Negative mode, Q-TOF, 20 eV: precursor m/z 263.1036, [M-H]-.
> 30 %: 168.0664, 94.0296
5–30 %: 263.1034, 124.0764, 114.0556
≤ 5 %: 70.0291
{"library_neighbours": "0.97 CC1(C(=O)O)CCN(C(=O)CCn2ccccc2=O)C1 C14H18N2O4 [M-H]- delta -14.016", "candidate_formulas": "C13H16N2O4 (-0.5 ppm), C13H19ClF2O (+6.2 ppm), C12H19F2O2P (+6.8 ppm); 18 CHNOPSFCl formulas within 10 ppm", "formula": "C13H16N2O4", "fragments": "168.0664 C8H10NO3-; 124.0764 C7H10NO-; 114.0556 C5H8NO2-; 94.0296 C5H4NO-", "smiles": "n1(CCC(=O)N2CCC(C(=O)O)C2)ccccc1=O"}
